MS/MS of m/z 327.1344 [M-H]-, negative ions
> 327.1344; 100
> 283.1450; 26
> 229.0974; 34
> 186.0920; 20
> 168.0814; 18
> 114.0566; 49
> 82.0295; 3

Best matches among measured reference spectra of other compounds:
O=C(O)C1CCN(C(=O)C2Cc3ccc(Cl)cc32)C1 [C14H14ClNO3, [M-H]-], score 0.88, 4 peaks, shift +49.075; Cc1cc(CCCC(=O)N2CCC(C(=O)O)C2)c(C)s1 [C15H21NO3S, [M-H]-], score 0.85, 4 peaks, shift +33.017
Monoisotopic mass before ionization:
328.1423
Which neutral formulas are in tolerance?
C18H20N2O4 (-1.9 ppm), C9H22FN6O4P (-2.3 ppm), C11H25FN4O2S2 (+4.2 ppm), C13H23F3N2O2S (-4.7 ppm), C19H16N6 (-6.0 ppm); 50 CHNOPSFCl formulas within 10 ppm
Predicted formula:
C18H20N2O4
Which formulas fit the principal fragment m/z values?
283.1450 C17H19N2O2-; 229.0974 C13H13N2O2-; 114.0566 C5H8NO2-
Degree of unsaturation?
10
Q: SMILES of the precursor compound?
Cc1ccc(-c2cnc(CCC(=O)N3CCC(C(=O)O)C3)o2)cc1
Instrument:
Bruker timsTOF Pro 2
Energy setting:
stepped 20/40/60 eV
Collision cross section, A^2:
192.0
